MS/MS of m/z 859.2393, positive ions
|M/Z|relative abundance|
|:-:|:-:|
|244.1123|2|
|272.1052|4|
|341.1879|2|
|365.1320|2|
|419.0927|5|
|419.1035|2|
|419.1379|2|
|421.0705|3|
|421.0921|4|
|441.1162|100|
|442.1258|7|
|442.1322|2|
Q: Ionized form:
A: [2M+Na]+
Q: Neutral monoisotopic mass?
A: 418.1253
Q: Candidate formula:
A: C20H17F3N4O3
Q: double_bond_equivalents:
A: 13
Q: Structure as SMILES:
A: CCCN(CC(=O)Nc1ccc(F)c(F)c1F)C(=O)c1n[nH]c(=O)c2ccccc12
Q: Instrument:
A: Bruker timsTOF Pro 2
Q: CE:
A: 40 eV
